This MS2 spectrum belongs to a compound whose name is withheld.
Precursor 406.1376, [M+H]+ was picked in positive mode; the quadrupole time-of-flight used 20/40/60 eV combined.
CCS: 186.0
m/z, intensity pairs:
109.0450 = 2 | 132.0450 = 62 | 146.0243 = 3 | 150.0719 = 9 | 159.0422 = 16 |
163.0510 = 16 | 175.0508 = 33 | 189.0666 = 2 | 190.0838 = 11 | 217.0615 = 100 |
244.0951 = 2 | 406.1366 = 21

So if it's [M+H]+, the molecule itself is 406.1376 - 1.0073 = 405.1303 Da.
152 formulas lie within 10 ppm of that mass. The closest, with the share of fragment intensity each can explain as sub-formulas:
C20H18F3N3O3 +0.7 ppm, 100%
C18H20F5N3S +1.3 ppm, 100%
C15H16FN9O4 -1.5 ppm, 100%
The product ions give C20H18F3N3O3 and C18H20F5N3S the same support; formula: C20H18F3N3O3 (+0.7 ppm, RDBE 12).
Peak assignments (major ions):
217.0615 C11H9N2O3+, loss of C9H10F3N
190.0838 C9H11F3N+, loss of C11H8N2O3
159.0422 C8H6F3+, loss of C12H13N3O3
150.0719 C9H9FN+, loss of C11H10F2N2O3
The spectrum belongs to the C20H18F3N3O3 compound CN(Cc1ccccc1C(F)(F)F)C(=O)CCn1c(=O)[nH]c(=O)c2ccccc21.
